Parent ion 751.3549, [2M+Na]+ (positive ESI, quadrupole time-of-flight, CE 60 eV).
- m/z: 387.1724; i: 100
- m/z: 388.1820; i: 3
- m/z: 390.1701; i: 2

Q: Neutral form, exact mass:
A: 364.1821
Q: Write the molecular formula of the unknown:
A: C19H28N2O3S
